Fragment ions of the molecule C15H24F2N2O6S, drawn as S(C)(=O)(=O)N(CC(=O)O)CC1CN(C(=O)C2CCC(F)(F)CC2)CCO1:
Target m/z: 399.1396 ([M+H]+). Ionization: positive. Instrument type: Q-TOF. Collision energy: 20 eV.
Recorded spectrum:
99.061 (0.02) (C6H8F+), 207.080 (0.07) (C7H15N2O3S+), 253.086 (0.40), 255.082 (0.02), 379.134 (1.00) (C15H24FN2O6S+), 381.133 (0.10) (C15H23F2N2O5S+), 399.140 (0.70) (C15H25F2N2O6S+)
Collision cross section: 185.0
